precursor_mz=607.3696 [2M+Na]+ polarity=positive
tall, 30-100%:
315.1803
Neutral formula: C15H24N4O2. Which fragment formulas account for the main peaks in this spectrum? 315.1803 C15H24N4NaO2+. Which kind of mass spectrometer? Bruker timsTOF Pro 2. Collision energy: 20 eV. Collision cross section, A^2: 233.4.
